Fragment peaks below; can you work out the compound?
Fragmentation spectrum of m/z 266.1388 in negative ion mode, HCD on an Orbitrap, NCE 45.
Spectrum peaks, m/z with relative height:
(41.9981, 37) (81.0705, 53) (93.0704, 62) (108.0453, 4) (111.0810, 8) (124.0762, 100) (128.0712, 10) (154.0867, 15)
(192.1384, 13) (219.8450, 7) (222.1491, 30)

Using [M-H]-, the arithmetic 266.1388 + 1.0073 gives 267.1461 Da for M.
How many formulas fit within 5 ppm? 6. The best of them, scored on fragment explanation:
C8H22N5O3P +0.2 ppm, 84%
C15H22FNS +1.4 ppm, 34%
C7H18FN7O3 +2.1 ppm, 88%
C12H23F2NOS -2.9 ppm, 77%
C14H21NO4 -3.7 ppm, 98%
Fragment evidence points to C14H21NO4; deviation -3.7 ppm, 5 rings plus double bonds.
Fragment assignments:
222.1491 C13H20NO2-, loss of carbon dioxide (CO2)
192.1384 C12H18NO-, loss of C2H2O3
154.0867 C8H12NO2-, loss of C6H8O2
128.0712 C6H10NO2-, loss of C8H10O2
124.0762 C7H10NO-, loss of C7H10O3
111.0810 C7H11O-, loss of C7H9NO3
93.0704 C7H9-, loss of C7H11NO4
81.0705 C6H9-, loss of C8H11NO4
41.9981 CNO-, loss of C13H20O3; cyanate
For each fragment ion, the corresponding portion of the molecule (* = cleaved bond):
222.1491 *C1CCCN(C(=O)C2CC23CCOCC3)C1
154.0867 *N(*)C(=O)C1CC12CCOCC2
128.0712 *N1CCCC(C(=O)O)C1
111.0810 *C1CC12CCOCC2
The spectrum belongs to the C14H21NO4 compound O=C(O)C1CCCN(C(=O)C2CC23CCOCC3)C1.
